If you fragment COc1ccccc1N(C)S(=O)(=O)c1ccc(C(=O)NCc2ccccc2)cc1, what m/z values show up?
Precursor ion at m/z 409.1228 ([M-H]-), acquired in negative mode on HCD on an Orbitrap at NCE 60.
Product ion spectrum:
mz	intensity (%)
209.0839	90
201.0600	11
150.0191	20
140.0345	9
139.9933	100
136.0760	10
132.0454	6
122.0239	11
91.0184	8
63.9620	39
